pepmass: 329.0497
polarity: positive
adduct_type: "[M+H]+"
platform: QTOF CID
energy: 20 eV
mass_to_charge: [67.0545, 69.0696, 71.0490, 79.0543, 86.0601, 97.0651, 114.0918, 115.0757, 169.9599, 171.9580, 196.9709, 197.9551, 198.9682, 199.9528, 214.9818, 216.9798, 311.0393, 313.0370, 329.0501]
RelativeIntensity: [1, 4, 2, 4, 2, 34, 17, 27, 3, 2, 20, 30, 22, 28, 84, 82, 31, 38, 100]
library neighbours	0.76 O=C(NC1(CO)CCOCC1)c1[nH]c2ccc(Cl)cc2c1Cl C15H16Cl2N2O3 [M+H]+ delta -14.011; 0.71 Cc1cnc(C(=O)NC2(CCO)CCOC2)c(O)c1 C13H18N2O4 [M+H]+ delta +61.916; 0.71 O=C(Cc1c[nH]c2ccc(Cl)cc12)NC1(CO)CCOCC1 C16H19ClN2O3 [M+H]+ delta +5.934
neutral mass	328.0423
formula	C13H17BrN2O3
fragments	311.0393 C13H16BrN2O2+, 214.9818 C7H8BrN2O+, 197.9551 C7H5BrNO+, 196.9709 C7H6BrN2+, 115.0757 C6H11O2+, 114.0918 C6H12NO+, 97.0651 C6H9O+, 69.0696 C5H9+
groups	amide; alcohol; pyridine; aryl bromide
name	3-bromo-N-[3-(2-hydroxyethyl)oxolan-3-yl]-6-methylpyridine-2-carboxamide
smiles	Cc1ccc(Br)c(C(=O)NC2(CCO)CCOC2)n1
